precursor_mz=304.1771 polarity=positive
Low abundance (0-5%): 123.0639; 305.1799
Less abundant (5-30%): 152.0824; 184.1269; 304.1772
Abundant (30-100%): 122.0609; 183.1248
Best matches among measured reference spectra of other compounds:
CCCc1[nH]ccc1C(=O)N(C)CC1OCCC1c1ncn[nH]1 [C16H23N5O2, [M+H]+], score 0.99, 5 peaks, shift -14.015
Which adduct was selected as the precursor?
[M+H]+
Give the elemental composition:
C15H21N5O2
Major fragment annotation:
183.1248 C8H15N4O+; 152.0824 C7H10N3O+; 122.0609 C7H8NO+
Can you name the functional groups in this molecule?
amide
Structure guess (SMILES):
CCc1[nH]ccc1C(=O)N(C)CC1OCCC1c1ncn[nH]1
Instrument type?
Bruker timsTOF Pro 2
Collision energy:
20 eV
CCS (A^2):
170.8
